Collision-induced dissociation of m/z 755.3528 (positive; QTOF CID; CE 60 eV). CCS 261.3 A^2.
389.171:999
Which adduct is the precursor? [2M+Na]+. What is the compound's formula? C19H22N6O2. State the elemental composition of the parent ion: C38H44N12NaO4+. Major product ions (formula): 389.171 C19H22N6NaO2+. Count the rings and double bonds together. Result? 12.
